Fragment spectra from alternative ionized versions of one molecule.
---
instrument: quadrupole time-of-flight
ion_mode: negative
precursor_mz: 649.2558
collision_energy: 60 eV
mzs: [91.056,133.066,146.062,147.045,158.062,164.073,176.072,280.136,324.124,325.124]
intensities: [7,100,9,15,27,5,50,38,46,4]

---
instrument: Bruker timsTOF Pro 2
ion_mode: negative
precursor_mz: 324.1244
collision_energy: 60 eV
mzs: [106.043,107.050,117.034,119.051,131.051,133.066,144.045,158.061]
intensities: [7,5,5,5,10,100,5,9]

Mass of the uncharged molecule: 325.1315 from 649.2558 as [2M-H]-; 325.1317 from 324.1244 as [M-H]-.
{"formula": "C19H19NO4", "fragments": "from the [2M-H]- precursor, 324.124 C19H18NO4-, 280.136 C18H18NO2-, 176.072 C10H10NO2-, 158.062 C10H8NO-, 133.066 C9H9O-", "smiles": "O=C(O)c1cccc(CCNC(=O)C2COc3ccccc3C2)c1", "name": "3-{2-[(3,4-dihydro-2H-1-benzopyran-3-yl)formamido]ethyl}benzoic acid"}
